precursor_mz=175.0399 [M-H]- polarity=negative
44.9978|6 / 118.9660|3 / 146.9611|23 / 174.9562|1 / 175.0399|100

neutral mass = 176.0473
formula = C10H8O3
precursor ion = C10H7O3-
smiles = Cc1cc(=O)oc2cc(O)ccc12
name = 4-methylumbelliferone
reported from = Ferula fukanensis
instrument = Orbitrap ID-X
collision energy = NCE 20%
